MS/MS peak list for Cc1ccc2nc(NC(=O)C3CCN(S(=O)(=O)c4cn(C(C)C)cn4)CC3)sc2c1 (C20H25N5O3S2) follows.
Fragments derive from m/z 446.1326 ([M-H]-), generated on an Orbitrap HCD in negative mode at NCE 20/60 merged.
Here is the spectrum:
{(163.0328, 100)[C8H7N2S-] (446.1325, 39)[C20H24N5O3S2-] (136.0219, 7)[C7H6NS-] (173.0382, 6)[C6H9N2O2S-] (188.0490, 5)[C6H10N3O2S-] (109.0766, 2)[C6H9N2-]}
